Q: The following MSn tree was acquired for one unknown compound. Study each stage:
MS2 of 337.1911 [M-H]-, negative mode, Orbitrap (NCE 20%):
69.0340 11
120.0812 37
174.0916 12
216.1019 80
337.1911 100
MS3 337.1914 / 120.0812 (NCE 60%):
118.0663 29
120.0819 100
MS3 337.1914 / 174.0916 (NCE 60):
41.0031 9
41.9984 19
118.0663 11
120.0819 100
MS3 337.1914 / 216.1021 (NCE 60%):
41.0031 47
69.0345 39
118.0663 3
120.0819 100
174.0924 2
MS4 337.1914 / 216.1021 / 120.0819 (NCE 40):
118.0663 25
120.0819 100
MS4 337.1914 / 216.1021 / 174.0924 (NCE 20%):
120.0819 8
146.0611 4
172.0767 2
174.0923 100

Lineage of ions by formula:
C21H25N2O2-, minus C13H15NO2 gives C8H10N-
C21H25N2O2-, minus C10H13NO gives C11H12NO-
C21H25N2O2-, minus C8H11N gives C13H14NO2-, minus C5H4O2 gives C8H10N-
C21H25N2O2-, minus C8H11N gives C13H14NO2-, minus C2H2O gives C11H12NO-
Anyone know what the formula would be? C21H26N2O2. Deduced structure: Cc1ccc(NC(=O)CCCC(=O)Nc2ccc(C)c(C)c2)cc1C. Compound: N,N'-bis(3,4-dimethylphenyl)pentanediamide.
